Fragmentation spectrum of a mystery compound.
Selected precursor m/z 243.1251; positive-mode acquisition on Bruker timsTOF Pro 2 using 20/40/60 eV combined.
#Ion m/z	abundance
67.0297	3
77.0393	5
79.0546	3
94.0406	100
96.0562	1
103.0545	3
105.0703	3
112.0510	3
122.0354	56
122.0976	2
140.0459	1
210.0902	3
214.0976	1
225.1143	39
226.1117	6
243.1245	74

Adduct [M+H-H2O]+ -> M = 243.1251 + 17.0033 = 260.1284 Da
How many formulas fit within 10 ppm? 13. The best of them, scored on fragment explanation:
C10H17FN4O3 -0.3 ppm, 75%
C11H21N2O3P -2.3 ppm, 6%
C13H16N4O2 +4.1 ppm, 92%
C10H20N4O2S -8.9 ppm, 74%
C12H20O6 +9.2 ppm, 3%
Fragment-based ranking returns C13H16N4O2; error = +4.1 ppm, RDBE = 8.
Peak-by-peak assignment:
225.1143 C13H13N4+, loss of water (H2O)
122.0354 C5H4N3O+, loss of C8H11N
103.0545 C8H7+, loss of C5H8N4O
94.0406 C4H4N3+, loss of C9H11NO
79.0546 C6H7+, loss of C7H8N4O
77.0393 C6H5+, loss of C7H10N4O; phenyl
Substructures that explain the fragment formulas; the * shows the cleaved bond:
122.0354 *C(=O)c1cnnn1CC
94.0406 *c1cnnn1CC
79.0546 *c1ccc(*)cc1
77.0393 *c1ccc(*)cc1
Solution: 1-ethyl-N-[(4-methoxyphenyl)methyl]-1H-1,2,3-triazole-5-carboxamide (C13H16N4O2), SMILES CCn1nncc1C(=O)NCc1ccc(OC)cc1.
